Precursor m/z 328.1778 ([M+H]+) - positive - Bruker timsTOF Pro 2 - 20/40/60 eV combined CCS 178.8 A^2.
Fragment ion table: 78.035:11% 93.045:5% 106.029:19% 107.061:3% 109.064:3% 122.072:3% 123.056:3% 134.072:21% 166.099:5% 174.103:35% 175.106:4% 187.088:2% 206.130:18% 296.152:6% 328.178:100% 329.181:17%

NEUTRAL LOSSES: CH4O (methanol) to 296.152
FORMULA: C17H21N5O2
SMILES: COC1CC(CNC(=O)c2cccnc2)N(c2cc(C)ncn2)C1
